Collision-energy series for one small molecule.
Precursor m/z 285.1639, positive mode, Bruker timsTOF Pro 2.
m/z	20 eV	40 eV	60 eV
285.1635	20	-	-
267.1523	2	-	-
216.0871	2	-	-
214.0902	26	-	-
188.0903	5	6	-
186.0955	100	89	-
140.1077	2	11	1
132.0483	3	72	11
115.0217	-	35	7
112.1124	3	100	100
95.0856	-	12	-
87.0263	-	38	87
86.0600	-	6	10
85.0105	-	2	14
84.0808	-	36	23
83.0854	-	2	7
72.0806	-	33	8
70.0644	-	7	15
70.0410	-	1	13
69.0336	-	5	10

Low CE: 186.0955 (C9H16NOS+) most intense. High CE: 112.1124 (C7H14N+) most intense.
Question: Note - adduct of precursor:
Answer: [M+H]+
Question: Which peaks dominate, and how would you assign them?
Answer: 214.0902 C10H16NO2S+; 186.0955 C9H16NOS+; 140.1077 C8H14NO+; 132.0483 C5H10NOS+; 115.0217 C5H7OS+; 112.1124 C7H14N+; 87.0263 C4H7S+; 85.0105 C4H5S+
Question: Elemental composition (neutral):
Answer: C14H24N2O2S
Question: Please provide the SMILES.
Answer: CC(C)(SCC(=O)NC1CCC1)C(=O)NC1CCC1
